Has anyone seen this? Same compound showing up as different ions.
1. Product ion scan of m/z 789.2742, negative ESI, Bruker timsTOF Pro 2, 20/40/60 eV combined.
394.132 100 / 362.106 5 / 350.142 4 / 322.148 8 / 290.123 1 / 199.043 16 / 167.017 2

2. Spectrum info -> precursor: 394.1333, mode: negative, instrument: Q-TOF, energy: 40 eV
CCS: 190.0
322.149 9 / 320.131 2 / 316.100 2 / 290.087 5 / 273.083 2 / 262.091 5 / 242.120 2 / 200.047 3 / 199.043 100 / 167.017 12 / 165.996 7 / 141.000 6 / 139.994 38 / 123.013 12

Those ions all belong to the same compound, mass 395.1407 from 789.2742 as [2M-H]-, 395.1406 from 394.1333 as [M-H]-.
FORMULA: C19H25NO6S
FRAGMENTS: from the [2M-H]- precursor, 394.132 C19H24NO6S-, 362.106 C18H20NO5S-, 350.142 C18H24NO4S-, 322.148 C17H24NO3S-, 199.043 C9H11O3S-
SMILES: COCCS(=O)(=O)c1ccc(C(=O)N2C(C(=O)O)CC3CCCCC32)cc1
